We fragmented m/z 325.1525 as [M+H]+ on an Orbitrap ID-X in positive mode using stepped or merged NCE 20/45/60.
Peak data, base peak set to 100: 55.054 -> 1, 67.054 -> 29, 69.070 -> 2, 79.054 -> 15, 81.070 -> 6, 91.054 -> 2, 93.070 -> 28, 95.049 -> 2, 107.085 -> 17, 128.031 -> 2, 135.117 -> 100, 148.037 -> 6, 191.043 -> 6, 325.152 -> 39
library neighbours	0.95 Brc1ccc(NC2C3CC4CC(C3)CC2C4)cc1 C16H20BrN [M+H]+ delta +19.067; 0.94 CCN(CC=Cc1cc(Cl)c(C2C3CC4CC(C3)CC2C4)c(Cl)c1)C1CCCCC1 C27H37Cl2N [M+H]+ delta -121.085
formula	C17H19F3N2O
smiles	O=C(Nc1ccc(F)c(F)c1F)NC12CC3CC(CC(C3)C1)C2
